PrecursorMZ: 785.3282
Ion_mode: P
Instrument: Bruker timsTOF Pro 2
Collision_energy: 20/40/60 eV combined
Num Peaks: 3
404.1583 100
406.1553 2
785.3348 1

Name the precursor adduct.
[2M+Na]+
So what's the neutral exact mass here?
381.1689
Molecular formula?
C21H23N3O4
